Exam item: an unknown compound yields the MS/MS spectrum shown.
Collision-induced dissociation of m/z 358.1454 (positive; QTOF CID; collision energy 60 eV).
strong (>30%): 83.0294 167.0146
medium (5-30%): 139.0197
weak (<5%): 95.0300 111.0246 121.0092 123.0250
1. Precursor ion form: [M+H]+
2. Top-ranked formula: C20H20FNO4
3. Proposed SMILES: Cc1ccc(OC2CCN(C(=O)c3ccc(C(=O)O)cc3F)CC2)cc1
